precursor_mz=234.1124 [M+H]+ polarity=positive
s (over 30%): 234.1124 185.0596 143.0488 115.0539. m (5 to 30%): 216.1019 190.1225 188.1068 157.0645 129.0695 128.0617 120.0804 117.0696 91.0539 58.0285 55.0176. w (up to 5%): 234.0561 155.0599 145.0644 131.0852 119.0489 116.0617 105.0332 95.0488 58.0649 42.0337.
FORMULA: C13H15NO3
FRAGMENTS: 216.1019 C13H14NO2+; 185.0596 C12H9O2+; 143.0488 C10H7O+; 129.0695 C10H9+; 117.0696 C9H9+; 115.0539 C9H7+; 91.0539 C7H7+; 58.0285 C2H4NO+
DIAGNOSTIC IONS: 91.0539 = benzyl/tropylium
GROUPS: carboxylic acid, lactam, benzene ring
SMILES: CN1C(=O)CCC(C(=O)O)C1c1ccccc1
INSTRUMENT: Orbitrap ID-X
COLLISION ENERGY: merged NCE 15/20/30/60
